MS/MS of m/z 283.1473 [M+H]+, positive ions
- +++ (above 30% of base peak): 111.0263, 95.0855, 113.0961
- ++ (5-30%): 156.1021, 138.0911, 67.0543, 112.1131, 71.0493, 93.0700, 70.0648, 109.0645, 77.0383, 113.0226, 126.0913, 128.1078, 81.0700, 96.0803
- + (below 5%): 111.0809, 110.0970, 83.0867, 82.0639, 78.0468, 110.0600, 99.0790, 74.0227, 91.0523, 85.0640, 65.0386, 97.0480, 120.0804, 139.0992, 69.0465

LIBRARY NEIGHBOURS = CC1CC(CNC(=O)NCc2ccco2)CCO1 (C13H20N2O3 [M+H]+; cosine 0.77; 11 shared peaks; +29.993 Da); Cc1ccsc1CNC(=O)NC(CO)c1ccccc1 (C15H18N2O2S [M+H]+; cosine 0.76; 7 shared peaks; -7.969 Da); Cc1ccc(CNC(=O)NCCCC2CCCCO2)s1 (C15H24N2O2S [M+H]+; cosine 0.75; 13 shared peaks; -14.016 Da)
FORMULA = C14H22N2O2S
FRAGMENTS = 156.1021 C8H14NO2+; 138.0911 C8H12NO+; 113.0961 C7H13O+; 111.0263 C6H7S+; 95.0855 C7H11+
SMILES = Cc1ccsc1CNC(=O)N1CCC(CCCO)C1
INSTRUMENT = Bruker timsTOF Pro 2
COLLISION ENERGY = 40 eV
CCS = 165.4
